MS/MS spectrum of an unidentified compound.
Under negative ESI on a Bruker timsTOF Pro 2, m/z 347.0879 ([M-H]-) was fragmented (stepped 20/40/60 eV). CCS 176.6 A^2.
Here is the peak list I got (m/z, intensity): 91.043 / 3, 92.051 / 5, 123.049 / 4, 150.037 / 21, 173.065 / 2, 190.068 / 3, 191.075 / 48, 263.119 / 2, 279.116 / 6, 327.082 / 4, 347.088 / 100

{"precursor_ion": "C17H16FN2O3S-", "neutral_losses": "FH (hydrogen fluoride) to 327.082", "formula": "C17H17FN2O3S", "name": "N-[4-fluoro-2-methyl-5-(phenylsulfamoyl)phenyl]cyclopropanecarboxamide", "smiles": "C(=O)(Nc1cc(S(=O)(=O)Nc2ccccc2)c(F)cc1C)C1CC1"}
